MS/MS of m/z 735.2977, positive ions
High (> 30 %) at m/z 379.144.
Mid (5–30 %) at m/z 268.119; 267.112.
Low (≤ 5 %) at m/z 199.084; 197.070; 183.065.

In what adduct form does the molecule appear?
[2M+Na]+
Molecular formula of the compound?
C20H21FN2O3
Major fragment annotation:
199.084 C10H12N2NaO+
Number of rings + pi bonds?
11
Tentative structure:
CC(C)(Oc1ccc(F)cc1)C(=O)N1CCCc2c(C(N)=O)cccc21
MS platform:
Bruker timsTOF Pro 2
CE:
40 eV
CCS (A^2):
258.1
